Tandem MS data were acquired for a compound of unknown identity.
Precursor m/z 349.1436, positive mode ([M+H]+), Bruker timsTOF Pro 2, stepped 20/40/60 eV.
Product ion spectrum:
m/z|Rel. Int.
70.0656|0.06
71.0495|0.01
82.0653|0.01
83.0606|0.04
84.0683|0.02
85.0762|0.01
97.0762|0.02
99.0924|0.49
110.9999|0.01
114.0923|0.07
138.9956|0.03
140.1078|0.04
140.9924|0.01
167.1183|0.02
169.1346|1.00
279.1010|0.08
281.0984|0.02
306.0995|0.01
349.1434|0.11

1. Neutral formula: C17H21ClN4O2
2. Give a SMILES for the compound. CC(C)C(=O)N1CCN(Cc2noc(-c3ccc(Cl)cc3)n2)CC1
